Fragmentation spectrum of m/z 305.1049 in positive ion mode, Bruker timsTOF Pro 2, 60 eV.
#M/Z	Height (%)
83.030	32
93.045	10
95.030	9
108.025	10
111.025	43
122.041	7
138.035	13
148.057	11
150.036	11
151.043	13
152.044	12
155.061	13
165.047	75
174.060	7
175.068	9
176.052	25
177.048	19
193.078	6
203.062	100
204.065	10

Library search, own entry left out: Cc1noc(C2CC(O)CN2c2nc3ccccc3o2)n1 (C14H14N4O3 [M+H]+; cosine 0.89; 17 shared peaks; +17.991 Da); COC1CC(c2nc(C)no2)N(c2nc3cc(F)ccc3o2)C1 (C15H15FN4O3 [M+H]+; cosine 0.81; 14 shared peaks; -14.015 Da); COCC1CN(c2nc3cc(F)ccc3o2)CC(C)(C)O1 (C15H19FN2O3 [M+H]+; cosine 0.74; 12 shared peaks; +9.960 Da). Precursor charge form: [M+H]+. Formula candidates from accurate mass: C16H17ClN2O2 (-0.8 ppm), C14H13FN4O3 (+1.5 ppm), C9H17ClN8S (-3.0 ppm), C11H17ClF4N2O (+3.5 ppm), C14H13F5N2 (-7.5 ppm); 54 CHNOPSFCl formulas within 10 ppm. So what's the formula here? C14H13FN4O3. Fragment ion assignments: 203.062 C11H8FN2O+; 177.048 C9H6FN2O+; 176.052 C10H7FNO+; 165.047 C8H6FN2O+; 138.035 C7H5FNO+. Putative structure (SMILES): c1(F)ccc2oc(N3CC(O)CC3c3nc(C)no3)nc2c1. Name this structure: (3R,5R)-1-(5-fluoro-1,3-benzoxazol-2-yl)-5-(3-methyl-1,2,4-oxadiazol-5-yl)pyrrolidin-3-ol.
